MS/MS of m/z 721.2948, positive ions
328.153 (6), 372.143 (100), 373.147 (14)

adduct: [2M+Na]+
formula: C18H23NO6
smiles: COCCN1C(=O)CCC(C(=O)O)C1c1cccc2c1OCCCO2
name: 2-(3,4-dihydro-2H-1,5-benzodioxepin-6-yl)-1-(2-methoxyethyl)-6-oxopiperidine-3-carboxylic acid
instrument: Bruker timsTOF Pro 2
collision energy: 40 eV
ccs: 260.8
